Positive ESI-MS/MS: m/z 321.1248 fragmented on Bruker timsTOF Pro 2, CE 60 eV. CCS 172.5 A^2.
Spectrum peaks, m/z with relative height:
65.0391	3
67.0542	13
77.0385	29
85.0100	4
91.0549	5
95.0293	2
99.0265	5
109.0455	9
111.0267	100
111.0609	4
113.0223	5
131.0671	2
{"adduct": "[M+H]+", "formula": "C14H19F3N2OS", "groups": "urea; thiophene; trifluoromethyl", "smiles": "O=C(NCCc1cccs1)NC1CCC(C(F)(F)F)CC1", "name": "3-[2-(thiophen-2-yl)ethyl]-1-[4-(trifluoromethyl)cyclohexyl]urea"}
